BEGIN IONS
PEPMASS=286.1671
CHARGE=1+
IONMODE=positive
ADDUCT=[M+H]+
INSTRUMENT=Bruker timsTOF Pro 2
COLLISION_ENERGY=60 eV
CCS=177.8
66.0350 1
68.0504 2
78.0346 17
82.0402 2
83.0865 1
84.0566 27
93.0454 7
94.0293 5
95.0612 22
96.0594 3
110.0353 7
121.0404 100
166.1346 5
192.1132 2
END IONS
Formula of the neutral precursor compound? C15H19N5O
Determine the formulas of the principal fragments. 121.0404 C6H5N2O+; 95.0612 C5H7N2+; 93.0454 C5H5N2+; 84.0566 C3H6N3+; 78.0346 C5H4N+
2D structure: O=C(Nc1cccnc1)Nc1cc(C2CCCCC2)[nH]n1
